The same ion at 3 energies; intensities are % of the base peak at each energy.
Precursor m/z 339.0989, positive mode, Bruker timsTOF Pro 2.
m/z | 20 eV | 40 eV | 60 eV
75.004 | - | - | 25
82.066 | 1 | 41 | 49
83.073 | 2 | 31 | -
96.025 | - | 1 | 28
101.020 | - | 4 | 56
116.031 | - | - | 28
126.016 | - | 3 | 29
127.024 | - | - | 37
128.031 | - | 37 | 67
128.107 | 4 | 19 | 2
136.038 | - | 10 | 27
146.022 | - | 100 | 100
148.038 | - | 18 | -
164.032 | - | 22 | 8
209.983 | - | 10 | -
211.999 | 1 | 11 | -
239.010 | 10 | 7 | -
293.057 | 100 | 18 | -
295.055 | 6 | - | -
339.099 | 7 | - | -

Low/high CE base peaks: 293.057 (C11H12F3N2O2S+) / 146.022 (C6H3F3N+).
Q: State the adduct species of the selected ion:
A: [M+H]+
Q: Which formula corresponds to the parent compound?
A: C13H17F3N2O3S
Q: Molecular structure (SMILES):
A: CCOC1CCCN(S(=O)(=O)c2ccc(C(F)(F)F)nc2)C1
